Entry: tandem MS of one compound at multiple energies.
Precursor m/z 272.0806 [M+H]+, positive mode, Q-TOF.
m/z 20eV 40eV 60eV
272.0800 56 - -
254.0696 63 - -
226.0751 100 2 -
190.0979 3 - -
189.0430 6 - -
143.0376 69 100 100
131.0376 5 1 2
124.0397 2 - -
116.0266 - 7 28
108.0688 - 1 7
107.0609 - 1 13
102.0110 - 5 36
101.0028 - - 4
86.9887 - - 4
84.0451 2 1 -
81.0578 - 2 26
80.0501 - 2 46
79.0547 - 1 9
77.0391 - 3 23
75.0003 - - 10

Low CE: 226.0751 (C10H13ClN3O+) most intense. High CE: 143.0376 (C6H8ClN2+) most intense.
Fragments: 254.0696 C11H13ClN3O2+; 226.0751 C10H13ClN3O+; 143.0376 C6H8ClN2+; 107.0609 C6H7N2+; 81.0578 C5H7N+; 80.0501 C5H6N+
Formula: C11H14ClN3O3
Smiles: Cc1nn(CC(=O)NC2(C(=O)O)CC2)c(C)c1Cl
